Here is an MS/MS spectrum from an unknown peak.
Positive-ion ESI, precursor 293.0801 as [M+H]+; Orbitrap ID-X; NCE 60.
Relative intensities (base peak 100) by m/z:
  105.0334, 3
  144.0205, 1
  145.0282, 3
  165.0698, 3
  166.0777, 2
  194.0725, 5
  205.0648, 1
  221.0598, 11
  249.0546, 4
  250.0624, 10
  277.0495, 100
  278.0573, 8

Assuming [M+H]+, subtracting the adduct gives 293.0801 - 1.0073 = 292.0728 Da for the neutral.
Candidate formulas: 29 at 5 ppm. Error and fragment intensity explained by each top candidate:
C8H10F2N6O4 -1.1 ppm, 100%
C18H12O4 -2.5 ppm, 100%
C9H14FN4O4P -2.9 ppm, 98%
C10H14ClFN4O3 -3.5 ppm, 95%
Parsimony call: C18H12O4 (-2.5 ppm, RDBE 13) beats C8H10F2N6O4, which covers the fragments equally but needs more heteroatom kinds.
Main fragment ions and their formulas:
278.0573 C17H10O4+, loss of a methyl radical (CH3)
277.0495 C17H9O4+, loss of CH4
250.0624 C16H10O3+, loss of C2H3O
249.0546 C16H9O3+, loss of C2H4O
How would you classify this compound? Flavonoids
Top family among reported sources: Fabaceae
Conclusion: Karanjin, C18H12O4, COc1c(-c2ccccc2)oc2c(ccc3occc32)c1=O.
